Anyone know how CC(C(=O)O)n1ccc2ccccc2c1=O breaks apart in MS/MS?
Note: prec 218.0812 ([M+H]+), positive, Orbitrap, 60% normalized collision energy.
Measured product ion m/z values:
dominant [> 30 %] at m/z 128.0491 [C9H6N+]; 146.0598 [C9H8NO+].
intermediate [5–30 %] at m/z 172.0756 [C11H10NO+].
minor [≤ 5 %] at m/z 104.0491; 119.0488; 91.0539.
